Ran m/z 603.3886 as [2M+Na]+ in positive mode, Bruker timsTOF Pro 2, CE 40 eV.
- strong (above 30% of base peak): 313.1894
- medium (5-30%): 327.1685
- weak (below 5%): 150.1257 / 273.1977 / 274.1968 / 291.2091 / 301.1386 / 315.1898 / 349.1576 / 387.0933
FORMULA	C17H26N2O2
SMILES	Cc1cccc(C(C)CNC(=O)NCC2CCC(O)C2)c1
